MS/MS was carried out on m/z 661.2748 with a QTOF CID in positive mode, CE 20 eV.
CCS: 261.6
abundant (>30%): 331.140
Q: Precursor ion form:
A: [2M+H]+
Q: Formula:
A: C16H18N4O4
Q: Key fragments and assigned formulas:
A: 331.140 C16H19N4O4+
